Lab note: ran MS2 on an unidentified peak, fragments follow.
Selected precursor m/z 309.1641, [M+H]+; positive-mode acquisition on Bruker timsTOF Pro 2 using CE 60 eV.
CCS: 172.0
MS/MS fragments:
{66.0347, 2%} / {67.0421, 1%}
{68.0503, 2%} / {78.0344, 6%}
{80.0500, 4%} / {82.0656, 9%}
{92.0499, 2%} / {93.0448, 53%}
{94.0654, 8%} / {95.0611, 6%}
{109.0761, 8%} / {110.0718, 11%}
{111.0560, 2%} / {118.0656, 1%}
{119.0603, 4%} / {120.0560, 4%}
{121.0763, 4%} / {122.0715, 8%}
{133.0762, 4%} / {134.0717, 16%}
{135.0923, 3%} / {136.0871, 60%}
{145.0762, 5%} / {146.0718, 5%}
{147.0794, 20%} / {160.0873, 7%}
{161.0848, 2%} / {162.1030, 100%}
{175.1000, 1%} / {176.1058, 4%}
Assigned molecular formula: C14H18F2N6. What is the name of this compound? 2-(4-{[1-(difluoromethyl)-1H-imidazol-2-yl]methyl}piperazin-1-yl)-4-methylpyrimidine. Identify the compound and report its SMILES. Cc1ccnc(N2CCN(Cc3nccn3C(F)F)CC2)n1.
